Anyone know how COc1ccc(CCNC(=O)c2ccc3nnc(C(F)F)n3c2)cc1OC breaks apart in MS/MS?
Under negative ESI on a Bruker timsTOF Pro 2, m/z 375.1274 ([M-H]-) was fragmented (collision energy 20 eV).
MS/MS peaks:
(168.0377 1.000) [C7H4F2N3-] (329.1163 0.100) (339.0802 0.193) (375.1302 0.140) [C18H17F2N4O3-]
